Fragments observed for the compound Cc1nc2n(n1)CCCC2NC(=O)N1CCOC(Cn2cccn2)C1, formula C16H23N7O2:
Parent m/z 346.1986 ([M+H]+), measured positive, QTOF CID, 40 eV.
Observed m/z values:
100.076 <6> C5H10NO+; 107.060 <2> C6H7N2+; 125.071 <2> C6H9N2O+; 136.087 <100> C7H10N3+; 168.114 <28> C8H14N3O+; 179.093 <55> C8H11N4O+; 194.093 <15> C9H12N3O2+
